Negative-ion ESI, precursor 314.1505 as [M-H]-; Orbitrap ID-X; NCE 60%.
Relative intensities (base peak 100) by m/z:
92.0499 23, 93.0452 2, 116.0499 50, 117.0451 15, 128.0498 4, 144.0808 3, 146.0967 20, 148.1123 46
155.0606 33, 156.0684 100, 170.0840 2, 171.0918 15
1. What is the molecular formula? C17H21N3O3
2. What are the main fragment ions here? 148.1123 C10H14N-; 146.0967 C10H12N-; 117.0451 C7H5N2-; 116.0499 C8H6N-; 92.0499 C6H6N-
3. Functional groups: amide; piperidine; furan
4. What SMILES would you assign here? Cc1ccc(OC2CCCN(C(=O)c3cc(C)oc3C)C2)nn1
